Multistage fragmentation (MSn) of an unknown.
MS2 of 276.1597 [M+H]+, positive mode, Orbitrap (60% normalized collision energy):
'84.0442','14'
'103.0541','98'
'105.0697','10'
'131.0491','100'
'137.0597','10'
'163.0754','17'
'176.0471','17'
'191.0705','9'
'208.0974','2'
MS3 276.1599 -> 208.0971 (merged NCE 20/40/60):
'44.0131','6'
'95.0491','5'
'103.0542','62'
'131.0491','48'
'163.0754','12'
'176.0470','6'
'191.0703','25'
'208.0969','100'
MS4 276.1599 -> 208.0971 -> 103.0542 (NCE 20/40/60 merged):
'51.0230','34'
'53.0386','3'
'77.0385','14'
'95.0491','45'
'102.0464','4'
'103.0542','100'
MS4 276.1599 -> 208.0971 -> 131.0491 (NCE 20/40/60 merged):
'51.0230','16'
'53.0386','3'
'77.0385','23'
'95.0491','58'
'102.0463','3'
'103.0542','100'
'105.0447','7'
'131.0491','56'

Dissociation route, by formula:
C16H22NO3+ -(C5H8)-> C11H14NO3+ -(C3H7NO3)-> C8H7+
C16H22NO3+ -(C5H8)-> C11H14NO3+ -(C2H7NO2)-> C9H7O+
{"formula": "C16H21NO3", "class": "Phenylpyrrolidines", "smiles": "COc1ccc(C2CNC(=O)C2)cc1OC1CCCC1", "name": "Rolipram"}
